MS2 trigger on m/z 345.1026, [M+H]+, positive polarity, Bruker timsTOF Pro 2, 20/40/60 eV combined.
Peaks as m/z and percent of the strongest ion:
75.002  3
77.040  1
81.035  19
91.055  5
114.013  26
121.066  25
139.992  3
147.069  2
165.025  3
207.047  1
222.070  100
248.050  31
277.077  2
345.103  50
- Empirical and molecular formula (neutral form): C16H16N4O3S
- What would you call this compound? 1-[(furan-2-yl)methyl]-3-{5-[(3-methoxyphenyl)methyl]-1,3,4-thiadiazol-2-yl}urea
- Top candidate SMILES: COc1cccc(Cc2nnc(NC(=O)NCc3ccco3)s2)c1
